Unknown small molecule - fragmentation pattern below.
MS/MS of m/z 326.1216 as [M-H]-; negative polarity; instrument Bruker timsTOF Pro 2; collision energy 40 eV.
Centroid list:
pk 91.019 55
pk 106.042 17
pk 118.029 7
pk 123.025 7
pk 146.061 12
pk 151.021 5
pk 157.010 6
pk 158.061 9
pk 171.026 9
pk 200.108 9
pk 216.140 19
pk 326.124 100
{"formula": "C16H19F2NO4", "groups": "carboxylic acid, tertiary amine, benzene ring, piperidine", "smiles": "CC1CC(C(=O)O)CC(C)N1Cc1cccc2c1OC(F)(F)O2"}
